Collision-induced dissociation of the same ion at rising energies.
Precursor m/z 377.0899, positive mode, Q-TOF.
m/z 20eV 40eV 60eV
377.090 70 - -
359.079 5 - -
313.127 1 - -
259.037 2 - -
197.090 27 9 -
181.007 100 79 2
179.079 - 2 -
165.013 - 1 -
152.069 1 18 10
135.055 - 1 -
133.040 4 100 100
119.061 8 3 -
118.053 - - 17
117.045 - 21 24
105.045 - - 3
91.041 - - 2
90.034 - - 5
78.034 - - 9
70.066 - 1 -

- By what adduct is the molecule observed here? [M+H]+
- Note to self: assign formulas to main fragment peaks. 197.090 C7H12F3N2O+, 152.069 C6H9F3N+, 118.053 C7H6N2+, 117.045 C7H5N2+
- What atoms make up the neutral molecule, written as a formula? C14H15F3N4O3S
- Best-matching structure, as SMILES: O=C1C(NS(=O)(=O)c2c[nH]c3ncccc23)CCCN1CC(F)(F)F
- What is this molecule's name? N-[2-oxo-1-(2,2,2-trifluoroethyl)piperidin-3-yl]-1H-pyrrolo[2,3-b]pyridine-3-sulfonamide
